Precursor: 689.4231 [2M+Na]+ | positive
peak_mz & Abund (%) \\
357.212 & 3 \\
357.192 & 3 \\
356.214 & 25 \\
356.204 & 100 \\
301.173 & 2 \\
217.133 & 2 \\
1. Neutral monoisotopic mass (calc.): 333.2165
2. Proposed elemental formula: C17H27N5O2
3. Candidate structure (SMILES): COC1CN(CC(=O)N(C2CCCC2)C2CC2)CC1c1c[nH]nn1
4. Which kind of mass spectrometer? Bruker timsTOF Pro 2
5. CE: 60 eV
6. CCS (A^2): 260.2
